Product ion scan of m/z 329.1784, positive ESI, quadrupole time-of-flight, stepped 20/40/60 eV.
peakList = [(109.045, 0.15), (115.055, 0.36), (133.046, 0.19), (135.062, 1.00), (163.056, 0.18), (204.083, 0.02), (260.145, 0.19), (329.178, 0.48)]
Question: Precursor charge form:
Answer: [M+H]+
Question: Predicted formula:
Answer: C18H21FN4O
Question: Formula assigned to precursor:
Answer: C18H22FN4O+
Question: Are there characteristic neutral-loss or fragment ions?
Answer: 109.045 = fluorobenzyl
Question: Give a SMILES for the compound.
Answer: O=C(N1CCCC(Cn2cncn2)C1)C1(c2cccc(F)c2)CC1
